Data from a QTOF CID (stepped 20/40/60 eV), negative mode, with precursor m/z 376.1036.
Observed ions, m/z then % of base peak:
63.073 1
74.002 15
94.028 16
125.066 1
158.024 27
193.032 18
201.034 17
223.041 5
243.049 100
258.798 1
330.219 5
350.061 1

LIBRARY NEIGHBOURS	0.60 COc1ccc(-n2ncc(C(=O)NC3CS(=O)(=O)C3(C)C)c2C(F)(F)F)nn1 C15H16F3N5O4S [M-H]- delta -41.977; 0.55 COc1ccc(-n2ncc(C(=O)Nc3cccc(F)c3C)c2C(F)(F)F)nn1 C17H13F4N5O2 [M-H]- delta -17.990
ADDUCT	[M-H]-
FORMULA	C17H14F3N5O2
SMILES	c1cc(-n2ncc(C(=O)Nc3cccc(C)c3)c2C(F)(F)F)nnc1OC
